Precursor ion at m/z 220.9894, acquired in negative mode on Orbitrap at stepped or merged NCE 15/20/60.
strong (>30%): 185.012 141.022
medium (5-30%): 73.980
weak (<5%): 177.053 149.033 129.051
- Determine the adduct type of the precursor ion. [M+Cl]-
- Neutral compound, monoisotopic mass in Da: 186.0196
- Which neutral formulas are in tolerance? C7H7ClN2O2 (+2.1 ppm), C6H7N2O3P (+3.1 ppm), C4H8ClFN2O3 (-4.0 ppm)
- Predicted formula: C7H7ClN2O2
- Major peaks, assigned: 185.012 C7H6ClN2O2-, 141.022 C6H6ClN2-
- SMILES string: O=C(O)c1n[nH]c(C2CC2)c1Cl
